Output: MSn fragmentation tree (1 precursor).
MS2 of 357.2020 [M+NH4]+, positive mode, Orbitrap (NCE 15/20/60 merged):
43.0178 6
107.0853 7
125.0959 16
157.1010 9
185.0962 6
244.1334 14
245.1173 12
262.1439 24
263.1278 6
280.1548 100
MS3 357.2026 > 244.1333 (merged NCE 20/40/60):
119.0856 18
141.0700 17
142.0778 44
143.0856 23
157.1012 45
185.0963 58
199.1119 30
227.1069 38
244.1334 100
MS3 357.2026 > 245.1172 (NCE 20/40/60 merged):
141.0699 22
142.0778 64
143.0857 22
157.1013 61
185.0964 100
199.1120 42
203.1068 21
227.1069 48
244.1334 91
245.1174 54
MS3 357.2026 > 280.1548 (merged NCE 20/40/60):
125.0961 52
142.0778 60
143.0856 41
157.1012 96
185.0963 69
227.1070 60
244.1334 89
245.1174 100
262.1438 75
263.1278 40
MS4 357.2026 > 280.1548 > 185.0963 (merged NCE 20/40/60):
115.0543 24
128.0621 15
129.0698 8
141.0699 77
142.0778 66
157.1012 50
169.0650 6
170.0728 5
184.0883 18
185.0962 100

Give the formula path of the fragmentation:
C17H29N2O6+ -(C2H11NO4)-> C15H18NO2+
C17H29N2O6+ -(C2H12N2O3)-> C15H17O3+
C17H29N2O6+ -(C2H7NO2)-> C15H22NO4+ -(C2H9NO3)-> C13H13O+
1. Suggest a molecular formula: C17H25NO6
2. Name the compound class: Piperidinones
3. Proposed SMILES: C1(CC(O)C2CC(C)(OC(C)=O)CC(C)C2=O)CC(=O)NC(=O)C1
4. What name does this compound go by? Acetoxycycloheximide
